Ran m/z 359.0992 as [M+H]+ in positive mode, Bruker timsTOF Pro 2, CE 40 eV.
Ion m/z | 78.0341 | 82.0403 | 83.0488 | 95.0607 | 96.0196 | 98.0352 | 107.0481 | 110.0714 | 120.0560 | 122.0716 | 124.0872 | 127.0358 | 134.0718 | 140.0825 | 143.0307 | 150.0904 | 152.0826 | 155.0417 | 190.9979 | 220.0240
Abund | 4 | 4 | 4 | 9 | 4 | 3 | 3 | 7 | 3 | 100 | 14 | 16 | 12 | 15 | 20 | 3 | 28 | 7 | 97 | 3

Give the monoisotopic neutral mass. 358.0911. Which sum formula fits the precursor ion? C14H17F2N4O3S+. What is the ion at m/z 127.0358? C7H5F2+. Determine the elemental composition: C14H16F2N4O3S. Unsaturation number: 8. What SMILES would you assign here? Cc1cc(S(=O)(=O)NCC2CCOC2c2ncn[nH]2)c(F)cc1F.
